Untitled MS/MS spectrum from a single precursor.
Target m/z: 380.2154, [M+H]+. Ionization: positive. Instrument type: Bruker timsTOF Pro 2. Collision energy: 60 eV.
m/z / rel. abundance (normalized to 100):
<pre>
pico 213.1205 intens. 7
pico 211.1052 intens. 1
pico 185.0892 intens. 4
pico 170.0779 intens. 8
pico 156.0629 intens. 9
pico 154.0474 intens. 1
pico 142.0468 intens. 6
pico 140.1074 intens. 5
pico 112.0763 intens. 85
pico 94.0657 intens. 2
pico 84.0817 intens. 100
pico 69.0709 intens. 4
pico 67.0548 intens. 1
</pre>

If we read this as [M+H]+, the neutral should be 380.2154 - 1.0073 = 379.2081 Da.
Mass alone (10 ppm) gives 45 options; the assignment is C20H27F2N3O2, error +2.6 ppm, RDBE 8.
Taking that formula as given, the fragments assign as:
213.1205 C11H15F2N2+, loss of C9H13NO2
170.0779 C9H10F2N+, loss of C11H18N2O2
156.0629 C8H8F2N+, loss of C12H20N2O2
142.0468 C7H6F2N+, loss of C13H22N2O2
140.1074 C8H14NO+, loss of C12H14F2N2O
112.0763 C6H10NO+, loss of C14H18F2N2O
84.0817 C5H10N+, loss of C15H18F2N2O2; tetrahydropyridinium (piperidine type)
Q: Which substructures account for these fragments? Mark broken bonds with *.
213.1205 *N1CCCN(c2ccc(F)c(F)c2)CC1
140.1074 *C1CCCN(C(=O)CC)C1
84.0817 *C1CCCN(*)C1
Solution: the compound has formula C20H27F2N3O2 and SMILES CCC(=O)N1CCCC(C(=O)N2CCCN(c3ccc(F)c(F)c3)CC2)C1.
